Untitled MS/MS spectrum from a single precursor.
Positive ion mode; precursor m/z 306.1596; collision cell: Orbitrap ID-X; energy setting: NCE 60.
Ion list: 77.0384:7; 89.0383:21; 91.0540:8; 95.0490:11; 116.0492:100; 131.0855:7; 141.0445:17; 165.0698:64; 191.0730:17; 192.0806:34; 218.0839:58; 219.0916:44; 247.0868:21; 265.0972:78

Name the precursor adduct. [M+H]+
What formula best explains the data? C19H19N3O
Structure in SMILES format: CCN(C)C(=O)c1cc(-c2ccccc2)n(-c2ccccc2)n1
